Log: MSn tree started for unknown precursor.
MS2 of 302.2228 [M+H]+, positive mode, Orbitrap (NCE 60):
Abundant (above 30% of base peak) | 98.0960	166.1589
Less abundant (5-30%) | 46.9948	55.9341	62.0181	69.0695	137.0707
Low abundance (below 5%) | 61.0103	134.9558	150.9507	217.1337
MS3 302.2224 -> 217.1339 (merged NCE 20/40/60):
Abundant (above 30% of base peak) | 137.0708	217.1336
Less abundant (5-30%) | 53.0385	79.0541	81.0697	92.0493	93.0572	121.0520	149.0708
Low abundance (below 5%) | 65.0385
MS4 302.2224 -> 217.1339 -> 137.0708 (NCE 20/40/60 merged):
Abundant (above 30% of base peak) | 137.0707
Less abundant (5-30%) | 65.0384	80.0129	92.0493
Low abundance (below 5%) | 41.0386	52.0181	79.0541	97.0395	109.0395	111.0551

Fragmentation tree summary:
C18H28N3O+ -(C5H11N)-> C13H17N2O+ -(C6H8)-> C7H9N2O+
1. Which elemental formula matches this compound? C18H27N3O
2. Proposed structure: C1CN(C2CCCC2)CCC1Cn1nc(C2CC2)ccc1=O
